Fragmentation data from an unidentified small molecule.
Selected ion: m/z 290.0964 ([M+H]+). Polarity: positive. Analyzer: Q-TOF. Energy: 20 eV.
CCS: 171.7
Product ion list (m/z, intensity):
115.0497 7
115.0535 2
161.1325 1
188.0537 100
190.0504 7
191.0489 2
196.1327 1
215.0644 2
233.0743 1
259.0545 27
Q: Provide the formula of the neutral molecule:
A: C14H15N3O2S
Q: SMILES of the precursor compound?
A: CNC(=O)NC(=O)CNc1cccc(-c2ccsc2)c1
Q: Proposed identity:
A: 3-methyl-1-(2-{[3-(thiophen-3-yl)phenyl]amino}acetyl)urea
